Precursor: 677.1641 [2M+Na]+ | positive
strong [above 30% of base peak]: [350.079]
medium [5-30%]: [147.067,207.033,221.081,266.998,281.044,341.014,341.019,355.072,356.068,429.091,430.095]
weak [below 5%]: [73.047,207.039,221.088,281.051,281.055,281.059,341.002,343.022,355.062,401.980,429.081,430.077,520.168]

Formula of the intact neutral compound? C16H13F4NO2. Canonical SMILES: CC(NC(=O)c1ccccc1OC(F)F)c1ccc(F)cc1F. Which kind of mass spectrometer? Bruker timsTOF Pro 2. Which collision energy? 20/40/60 eV combined. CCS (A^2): 239.5.
